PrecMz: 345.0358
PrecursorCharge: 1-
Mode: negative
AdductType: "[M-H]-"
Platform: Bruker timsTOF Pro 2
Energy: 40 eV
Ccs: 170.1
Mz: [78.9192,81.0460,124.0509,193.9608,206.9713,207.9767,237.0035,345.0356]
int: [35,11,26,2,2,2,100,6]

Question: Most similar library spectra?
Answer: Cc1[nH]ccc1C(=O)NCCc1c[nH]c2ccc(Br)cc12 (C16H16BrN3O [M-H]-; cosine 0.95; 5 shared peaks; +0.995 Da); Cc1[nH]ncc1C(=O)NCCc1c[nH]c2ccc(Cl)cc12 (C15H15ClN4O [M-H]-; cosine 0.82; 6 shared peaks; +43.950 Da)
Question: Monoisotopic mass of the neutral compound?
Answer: 346.0429
Question: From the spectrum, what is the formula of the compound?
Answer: C15H15BrN4O
Question: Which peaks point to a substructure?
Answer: 78.9192 = bromide
Question: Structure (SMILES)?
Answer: Cc1[nH]ncc1C(=O)NCCc1c[nH]c2ccc(Br)cc12
Question: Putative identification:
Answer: N-[2-(5-bromo-1H-indol-3-yl)ethyl]-5-methyl-1H-pyrazole-4-carboxamide
